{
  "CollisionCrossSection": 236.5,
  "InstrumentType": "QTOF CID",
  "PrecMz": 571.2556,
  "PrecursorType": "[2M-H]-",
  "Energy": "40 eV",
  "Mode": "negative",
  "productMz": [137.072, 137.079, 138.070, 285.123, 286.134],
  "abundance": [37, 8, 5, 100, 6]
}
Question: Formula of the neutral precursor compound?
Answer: C16H18N2O3
Question: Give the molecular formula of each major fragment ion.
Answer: 285.123 C16H17N2O3-, 137.072 C7H9N2O-
Question: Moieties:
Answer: carboxylic acid, amide, benzene ring
Question: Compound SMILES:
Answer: C(CC(=O)O)(NC(=O)c1ccc(C)n1C)c1ccccc1
